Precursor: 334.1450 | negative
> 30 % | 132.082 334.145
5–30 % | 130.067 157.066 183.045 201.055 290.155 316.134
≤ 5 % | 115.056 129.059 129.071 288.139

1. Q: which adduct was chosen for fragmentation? [M-H]-
2. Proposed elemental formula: C21H21NO3
3. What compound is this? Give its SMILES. O=C(CC1(C(=O)O)Cc2ccccc2C1)Nc1ccc2c(c1)CCC2
4. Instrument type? Bruker timsTOF Pro 2
5. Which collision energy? stepped 20/40/60 eV
6. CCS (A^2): 189.6
